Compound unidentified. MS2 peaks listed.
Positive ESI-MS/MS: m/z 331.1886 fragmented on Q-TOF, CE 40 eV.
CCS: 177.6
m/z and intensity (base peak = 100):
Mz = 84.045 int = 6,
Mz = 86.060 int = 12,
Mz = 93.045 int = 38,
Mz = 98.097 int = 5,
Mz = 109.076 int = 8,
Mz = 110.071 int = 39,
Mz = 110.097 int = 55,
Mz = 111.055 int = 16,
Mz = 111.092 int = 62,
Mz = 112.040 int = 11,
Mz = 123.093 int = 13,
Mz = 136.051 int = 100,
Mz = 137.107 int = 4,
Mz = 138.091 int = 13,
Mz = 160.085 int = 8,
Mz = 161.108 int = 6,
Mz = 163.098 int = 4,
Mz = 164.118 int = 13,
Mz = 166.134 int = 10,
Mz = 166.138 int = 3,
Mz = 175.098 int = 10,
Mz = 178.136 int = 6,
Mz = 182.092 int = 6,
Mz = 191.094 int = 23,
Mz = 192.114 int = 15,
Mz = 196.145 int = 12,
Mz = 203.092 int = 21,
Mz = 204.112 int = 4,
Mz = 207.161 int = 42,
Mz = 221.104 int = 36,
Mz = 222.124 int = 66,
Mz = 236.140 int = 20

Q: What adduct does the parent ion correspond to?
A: [M+H]+
Q: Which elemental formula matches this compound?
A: C16H22N6O2
Q: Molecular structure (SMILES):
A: c1(NC(=O)NC2CCOC2c2c(C)nn(C)c2C)ccnc(C)n1
